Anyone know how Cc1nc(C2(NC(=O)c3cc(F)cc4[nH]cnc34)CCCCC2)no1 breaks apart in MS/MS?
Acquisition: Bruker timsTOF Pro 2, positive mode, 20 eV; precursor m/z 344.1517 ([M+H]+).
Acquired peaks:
Abundant: m/z 163.031 180.057 260.120
Less abundant: m/z 123.092 162.047 165.103 344.152
Low abundance: m/z 242.110 302.142
CCS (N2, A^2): 178.2
